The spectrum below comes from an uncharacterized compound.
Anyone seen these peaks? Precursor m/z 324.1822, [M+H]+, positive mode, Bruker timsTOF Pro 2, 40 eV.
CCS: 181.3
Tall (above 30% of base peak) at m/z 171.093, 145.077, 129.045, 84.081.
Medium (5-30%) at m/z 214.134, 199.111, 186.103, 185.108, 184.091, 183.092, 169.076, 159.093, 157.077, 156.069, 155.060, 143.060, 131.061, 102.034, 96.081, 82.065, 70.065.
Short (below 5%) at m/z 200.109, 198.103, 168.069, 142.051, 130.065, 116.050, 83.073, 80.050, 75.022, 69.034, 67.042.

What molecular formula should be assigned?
C18H21N5O
Output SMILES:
N1(Cc2noc(C3CC3)n2)CCCN(c2ccc(C#N)cc2)CC1
